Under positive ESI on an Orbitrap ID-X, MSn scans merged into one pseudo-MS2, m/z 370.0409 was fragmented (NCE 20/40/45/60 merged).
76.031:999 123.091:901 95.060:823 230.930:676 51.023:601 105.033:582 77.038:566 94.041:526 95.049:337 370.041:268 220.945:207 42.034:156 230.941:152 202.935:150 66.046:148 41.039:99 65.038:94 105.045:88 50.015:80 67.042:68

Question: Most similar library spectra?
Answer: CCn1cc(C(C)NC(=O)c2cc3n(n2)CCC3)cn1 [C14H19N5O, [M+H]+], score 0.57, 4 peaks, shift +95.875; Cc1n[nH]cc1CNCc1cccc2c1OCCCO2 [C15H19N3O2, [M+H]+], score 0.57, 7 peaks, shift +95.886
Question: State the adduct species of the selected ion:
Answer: [M+H]+
Question: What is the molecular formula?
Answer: C14H16IN3O
Question: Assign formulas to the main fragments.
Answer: 230.930 C7H4IO+; 123.091 C7H11N2+; 105.033 C7H5O+; 95.060 C5H7N2+; 76.031 C6H4+
Question: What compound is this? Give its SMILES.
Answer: CCn1nc(C)c(NC(=O)c2cccc(I)c2)c1C
